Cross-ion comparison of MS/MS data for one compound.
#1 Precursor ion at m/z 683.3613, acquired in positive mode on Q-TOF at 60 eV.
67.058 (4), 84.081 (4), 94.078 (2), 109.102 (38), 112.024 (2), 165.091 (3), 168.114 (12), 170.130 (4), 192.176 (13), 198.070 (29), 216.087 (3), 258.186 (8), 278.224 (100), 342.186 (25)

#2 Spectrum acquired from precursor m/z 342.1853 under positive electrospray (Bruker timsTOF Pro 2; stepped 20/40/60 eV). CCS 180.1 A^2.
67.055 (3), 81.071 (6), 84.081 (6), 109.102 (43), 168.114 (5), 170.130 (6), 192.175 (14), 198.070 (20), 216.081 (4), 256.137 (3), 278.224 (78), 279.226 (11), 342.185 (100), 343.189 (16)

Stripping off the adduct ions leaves 341.1770 from 683.3613 as [2M+H]+, 341.1780 from 342.1853 as [M+H]+.
FORMULA	C16H27N3O3S
FRAGMENTS	from the [M+H]+ precursor, 198.070 C8H12N3OS+, 170.130 C8H16N3O+, 109.102 C8H13+, 84.081 C5H10N+, 81.071 C6H9+
SMILES	C1CCN(S(=O)(=O)CC23CCC(CC2)C3)CC1N1CCNC1=O
